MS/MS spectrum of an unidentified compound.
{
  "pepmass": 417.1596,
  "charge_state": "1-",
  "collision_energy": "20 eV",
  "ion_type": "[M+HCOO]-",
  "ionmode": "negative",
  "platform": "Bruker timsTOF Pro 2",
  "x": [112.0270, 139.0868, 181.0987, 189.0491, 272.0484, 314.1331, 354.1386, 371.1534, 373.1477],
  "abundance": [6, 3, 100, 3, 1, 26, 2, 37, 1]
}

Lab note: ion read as [M+HCOO]-, so M = 417.1596 - 44.9982 = 372.1614 Da.
formula_candidates=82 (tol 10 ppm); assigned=C19H24N4O2S; error=-1.6 ppm; rdbe=10
Subformula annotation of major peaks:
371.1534 C19H23N4O2S-, loss of formic acid from the adduct (CH2O2)
314.1331 C17H20N3OS-, loss of C3H5NO3
189.0491 C10H9N2S-, loss of C10H16N2O4
181.0987 C9H13N2O2-, loss of C11H12N2O2S
112.0270 C4H4N2O2-, loss of C16H21N2O2S
Each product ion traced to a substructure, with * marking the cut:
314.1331 *CN(CC(=C)CC)C(=O)c1cccc(-n2ccnc2SC)c1
189.0491 *c1cccc(-n2ccnc2SC)c1
181.0987 *C(=O)N(CC(=C)CC)CC(=O)NC
112.0270 *C(=O)N(*)CC(=O)NC
All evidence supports C19H24N4O2S with the connectivity C=C(CC)CN(CC(=O)NC)C(=O)c1cccc(-n2ccnc2SC)c1.
